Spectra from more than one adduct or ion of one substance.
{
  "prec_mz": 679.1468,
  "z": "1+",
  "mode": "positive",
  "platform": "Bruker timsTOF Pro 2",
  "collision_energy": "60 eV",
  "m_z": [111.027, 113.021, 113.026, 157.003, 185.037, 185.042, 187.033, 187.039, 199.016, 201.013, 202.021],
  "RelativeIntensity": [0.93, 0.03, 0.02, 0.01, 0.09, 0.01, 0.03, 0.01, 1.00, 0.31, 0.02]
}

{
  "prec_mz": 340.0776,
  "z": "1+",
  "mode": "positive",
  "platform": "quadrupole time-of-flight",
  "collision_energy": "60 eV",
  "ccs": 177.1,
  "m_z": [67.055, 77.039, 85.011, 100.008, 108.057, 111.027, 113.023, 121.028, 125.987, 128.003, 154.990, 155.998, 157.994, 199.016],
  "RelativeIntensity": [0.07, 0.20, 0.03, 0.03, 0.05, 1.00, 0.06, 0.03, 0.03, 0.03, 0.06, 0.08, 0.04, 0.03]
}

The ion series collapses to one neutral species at 339.0698 from 679.1468 as [2M+H]+; 339.0703 from 340.0776 as [M+H]+.
Formula: C16H18ClNO3S
Fragments: from the [M+H]+ precursor, 199.016 C9H8ClO3+, 155.998 C7H5ClO2+, 154.990 C7H4ClO2+, 111.027 C6H7S+, 77.039 C6H5+
Smiles: COc1cc(C(=O)N(C)Cc2sccc2C)cc(Cl)c1OC
